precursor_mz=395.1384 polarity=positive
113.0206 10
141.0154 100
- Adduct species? [M+H]+
- Neutral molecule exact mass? 394.1304
- Elemental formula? C20H18F4N2O2
- Top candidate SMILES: CC1CN(C(=O)c2ccc(F)c(F)c2)CCN(C(=O)c2ccc(F)c(F)c2)C1
- Proposed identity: 1,4-bis(3,4-difluorobenzoyl)-6-methyl-1,4-diazepane
- MS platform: Bruker timsTOF Pro 2
- Collision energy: 40 eV
- CCS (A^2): 184.6
